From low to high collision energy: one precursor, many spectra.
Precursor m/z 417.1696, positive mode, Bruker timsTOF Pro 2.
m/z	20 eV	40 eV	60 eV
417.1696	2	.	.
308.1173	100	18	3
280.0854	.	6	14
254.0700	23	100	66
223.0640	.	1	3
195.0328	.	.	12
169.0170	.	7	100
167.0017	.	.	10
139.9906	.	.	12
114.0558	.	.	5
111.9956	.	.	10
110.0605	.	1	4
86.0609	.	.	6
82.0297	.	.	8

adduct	[M+H]+
fragments	280.0854 C13H15ClN3O2+; 254.0700 C11H13ClN3O2+; 195.0328 C9H8ClN2O+; 169.0170 C7H6ClN2O+; 139.9906 C6H3ClNO+
formula	C21H25ClN4O3
smiles	Cc1ccnc(OC2CCN(c3ncc(C(=O)N4CCOCC4)cc3Cl)CC2)c1
